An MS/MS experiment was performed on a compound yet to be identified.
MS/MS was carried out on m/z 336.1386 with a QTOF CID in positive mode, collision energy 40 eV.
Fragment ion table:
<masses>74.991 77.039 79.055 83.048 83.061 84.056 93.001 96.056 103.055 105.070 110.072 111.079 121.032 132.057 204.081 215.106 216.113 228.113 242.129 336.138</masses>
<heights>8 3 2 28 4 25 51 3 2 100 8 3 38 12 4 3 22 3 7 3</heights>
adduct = [M+H]+
formula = C16H21N3O3S
smiles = CCS(=O)(=O)CCn1cc(NC(=O)Cc2ccccc2C)cn1
